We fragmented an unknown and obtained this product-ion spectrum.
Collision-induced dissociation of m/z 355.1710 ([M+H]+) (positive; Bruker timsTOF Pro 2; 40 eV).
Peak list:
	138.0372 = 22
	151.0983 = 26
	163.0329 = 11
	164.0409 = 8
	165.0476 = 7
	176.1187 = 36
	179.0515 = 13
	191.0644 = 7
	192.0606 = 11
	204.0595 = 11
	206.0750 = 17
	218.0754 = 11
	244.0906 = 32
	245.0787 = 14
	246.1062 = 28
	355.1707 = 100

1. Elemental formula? C18H22N6S
2. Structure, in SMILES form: Cc1nc(N2CCC(c3nncn3C3CC3)CC2)c2c(C)csc2n1
